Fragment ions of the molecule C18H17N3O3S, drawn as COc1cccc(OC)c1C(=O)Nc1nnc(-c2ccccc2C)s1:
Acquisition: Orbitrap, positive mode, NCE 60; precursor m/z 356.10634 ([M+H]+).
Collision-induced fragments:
strong (>30%): 165.05469
medium (5-30%): 122.03619 150.03114 168.04185
weak (<5%): 79.05410 107.01277
